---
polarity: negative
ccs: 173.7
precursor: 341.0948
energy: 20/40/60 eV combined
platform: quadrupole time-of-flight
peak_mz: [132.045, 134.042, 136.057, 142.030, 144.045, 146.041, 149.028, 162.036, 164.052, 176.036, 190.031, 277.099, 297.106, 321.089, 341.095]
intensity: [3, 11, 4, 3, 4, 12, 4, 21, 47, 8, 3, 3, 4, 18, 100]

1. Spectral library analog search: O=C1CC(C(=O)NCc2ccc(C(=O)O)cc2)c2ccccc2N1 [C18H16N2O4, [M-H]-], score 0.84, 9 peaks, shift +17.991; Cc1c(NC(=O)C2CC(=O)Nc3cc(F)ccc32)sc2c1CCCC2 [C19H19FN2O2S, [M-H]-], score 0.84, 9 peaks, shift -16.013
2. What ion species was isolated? [M-H]-
3. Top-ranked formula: C18H15FN2O4
4. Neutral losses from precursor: FH (hydrogen fluoride) to 321.089
5. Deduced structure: O=C1CC(C(=O)NCc2cccc(C(=O)O)c2)c2ccc(F)cc2N1
